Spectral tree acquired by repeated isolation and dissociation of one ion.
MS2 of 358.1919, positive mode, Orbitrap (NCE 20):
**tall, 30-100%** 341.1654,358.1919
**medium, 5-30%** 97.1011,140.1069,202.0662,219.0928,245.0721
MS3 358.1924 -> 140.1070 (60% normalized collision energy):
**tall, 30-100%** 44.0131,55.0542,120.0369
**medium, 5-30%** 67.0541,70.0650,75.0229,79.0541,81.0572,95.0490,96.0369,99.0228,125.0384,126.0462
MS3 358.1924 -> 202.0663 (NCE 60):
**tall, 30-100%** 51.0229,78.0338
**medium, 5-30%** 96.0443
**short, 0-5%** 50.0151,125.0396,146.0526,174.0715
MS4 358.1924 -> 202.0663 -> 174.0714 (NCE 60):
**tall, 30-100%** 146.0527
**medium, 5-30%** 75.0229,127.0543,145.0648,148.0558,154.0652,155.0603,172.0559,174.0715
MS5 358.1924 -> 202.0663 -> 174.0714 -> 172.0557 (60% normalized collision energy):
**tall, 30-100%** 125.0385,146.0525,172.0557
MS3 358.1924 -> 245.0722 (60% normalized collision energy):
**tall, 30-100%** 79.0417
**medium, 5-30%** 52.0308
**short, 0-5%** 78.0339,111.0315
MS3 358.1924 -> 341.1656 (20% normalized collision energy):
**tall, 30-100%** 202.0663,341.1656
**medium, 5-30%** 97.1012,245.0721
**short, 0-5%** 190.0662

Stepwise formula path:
C20H25FN3O2+ -(C12H11FN2O)-> C8H14NO+
C20H25FN3O2+ -(C8H16N2O)-> C12H9FNO+ -(CO)-> C11H9FN+ -(H2)-> C11H7FN+
C20H25FN3O2+ -(C7H15N)-> C13H10FN2O2+
C20H25FN3O2+ -(H3N)-> C20H22FN2O2+
{"adduct": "[M+H]+", "formula": "C20H24FN3O2", "smiles": "CC1(N)CCCCC1C(=O)NCc1ccc(Oc2cccnc2)c(F)c1"}
